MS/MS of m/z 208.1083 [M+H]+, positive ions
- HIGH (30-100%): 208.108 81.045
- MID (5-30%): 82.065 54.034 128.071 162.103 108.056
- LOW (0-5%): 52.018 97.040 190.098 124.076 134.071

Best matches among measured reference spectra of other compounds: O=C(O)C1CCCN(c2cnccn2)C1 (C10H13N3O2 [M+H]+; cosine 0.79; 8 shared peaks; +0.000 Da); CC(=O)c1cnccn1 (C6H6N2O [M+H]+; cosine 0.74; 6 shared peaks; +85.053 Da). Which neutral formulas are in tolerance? C10H13N3O2 (+1.2 ppm), C7H14FN3O3 (-4.3 ppm). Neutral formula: C10H13N3O2. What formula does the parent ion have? C10H14N3O2+. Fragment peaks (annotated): 162.103 C9H12N3+, 128.071 C6H10NO2+, 108.056 C5H6N3+, 82.065 C5H8N+, 81.045 C4H5N2+, 54.034 C3H4N+, 52.018 C3H2N+. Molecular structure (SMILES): O=C(O)C1CCN(c2cnccn2)CC1. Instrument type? Orbitrap ID-X, MSn scans merged into one pseudo-MS2. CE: merged NCE 20/40/45/60.
